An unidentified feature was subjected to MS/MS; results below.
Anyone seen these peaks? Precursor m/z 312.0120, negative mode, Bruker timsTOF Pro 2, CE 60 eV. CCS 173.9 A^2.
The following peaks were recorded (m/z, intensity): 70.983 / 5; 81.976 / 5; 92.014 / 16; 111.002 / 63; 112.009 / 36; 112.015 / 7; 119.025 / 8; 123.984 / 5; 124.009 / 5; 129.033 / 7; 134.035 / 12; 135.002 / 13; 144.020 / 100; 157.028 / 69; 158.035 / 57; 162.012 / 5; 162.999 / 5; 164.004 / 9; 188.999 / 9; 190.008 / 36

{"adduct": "[M-H]-", "formula": "C11H11N3O4S2", "smiles": "COCc1nc(C(=O)NCc2nc(C(=O)O)cs2)cs1"}
